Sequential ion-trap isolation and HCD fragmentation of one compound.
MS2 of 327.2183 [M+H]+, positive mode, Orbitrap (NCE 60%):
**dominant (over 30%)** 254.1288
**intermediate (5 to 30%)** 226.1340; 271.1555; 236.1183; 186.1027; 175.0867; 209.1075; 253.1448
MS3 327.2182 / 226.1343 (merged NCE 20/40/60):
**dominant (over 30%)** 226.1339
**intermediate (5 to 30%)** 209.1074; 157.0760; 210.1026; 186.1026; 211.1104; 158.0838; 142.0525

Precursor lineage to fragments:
C19H27N4O+, minus C5H11NO gives C14H16N3+
- Assigned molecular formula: C19H26N4O
- Tentative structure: Cc1cc(C)c2ccc(N3CCC(C(=O)NC(C)(C)C)C3)nc2n1
